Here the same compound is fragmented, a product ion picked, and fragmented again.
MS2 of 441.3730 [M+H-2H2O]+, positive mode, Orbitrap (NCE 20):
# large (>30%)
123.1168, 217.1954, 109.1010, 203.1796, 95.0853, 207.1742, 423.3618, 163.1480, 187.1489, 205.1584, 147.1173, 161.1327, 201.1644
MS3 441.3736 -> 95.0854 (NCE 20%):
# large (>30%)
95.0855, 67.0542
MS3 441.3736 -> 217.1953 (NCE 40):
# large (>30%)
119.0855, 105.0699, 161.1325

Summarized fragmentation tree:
C30H49O2+ -(C23H38O2)-> C7H11+
C30H49O2+ -(C14H24O2)-> C16H25+
1. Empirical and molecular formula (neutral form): C30H52O4
2. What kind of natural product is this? Terpenoids > Triterpenoids
3. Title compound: Protopanaxatriol
4. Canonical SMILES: OC1CC2C3(C)CCC(O)C(C)(C)C3C(O)CC2(C)C2(C)CCC(C(C)(O)CCC=C(C)C)C12
5. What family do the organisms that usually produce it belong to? Araliaceae
